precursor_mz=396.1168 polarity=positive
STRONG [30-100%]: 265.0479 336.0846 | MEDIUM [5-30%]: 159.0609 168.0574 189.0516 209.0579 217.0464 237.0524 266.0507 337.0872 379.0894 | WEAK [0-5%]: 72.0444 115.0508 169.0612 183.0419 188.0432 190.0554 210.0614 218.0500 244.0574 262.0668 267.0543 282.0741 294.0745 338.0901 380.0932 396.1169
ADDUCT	[M+H]+
NEUTRAL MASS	395.1093
FORMULA	C18H16F3N3O4
FRAGMENTS	336.0846 C17H13F3NO3+, 265.0479 C14H8F3O2+, 209.0579 C12H8F3+
NAME	N-[3-(carbamoylamino)-3-oxopropyl]-3-[3-(trifluoromethyl)phenoxy]benzamide
SMILES	NC(=O)NC(=O)CCNC(=O)c1cccc(Oc2cccc(C(F)(F)F)c2)c1
INSTRUMENT	Bruker timsTOF Pro 2
COLLISION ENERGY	stepped 20/40/60 eV
CCS	189.5
